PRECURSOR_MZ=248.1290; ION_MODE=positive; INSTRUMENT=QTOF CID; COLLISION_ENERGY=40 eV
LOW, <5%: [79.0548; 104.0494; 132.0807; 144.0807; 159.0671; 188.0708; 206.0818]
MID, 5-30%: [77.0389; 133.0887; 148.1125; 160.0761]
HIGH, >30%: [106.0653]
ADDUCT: [M+H]+
NEUTRAL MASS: 247.1208
PRECURSOR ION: C14H18NO3+
FRAGMENTS: 160.0761 C10H10NO+, 148.1125 C10H14N+, 106.0653 C7H8N+
NEUTRAL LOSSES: C4H8O2 (C4H8O2) to 160.0761
DIAGNOSTIC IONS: 77.0389 = phenyl
FORMULA: C14H17NO3
RDBE: 7
GROUPS: carboxylic acid; lactam; benzene ring
SMILES: CC(C)c1ccc(N2CC(C(=O)O)CC2=O)cc1
